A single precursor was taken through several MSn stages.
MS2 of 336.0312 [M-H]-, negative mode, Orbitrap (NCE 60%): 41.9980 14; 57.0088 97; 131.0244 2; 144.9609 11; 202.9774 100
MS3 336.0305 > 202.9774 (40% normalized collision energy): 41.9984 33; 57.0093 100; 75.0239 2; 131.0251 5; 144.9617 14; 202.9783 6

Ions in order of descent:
C15H12Cl2N3O2- -(C8H7NO)-> C7H5Cl2N2O-
Q: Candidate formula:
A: C15H13Cl2N3O2
Q: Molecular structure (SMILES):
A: Cc1cccc(NC(=O)NNC(=O)c2ccc(Cl)c(Cl)c2)c1
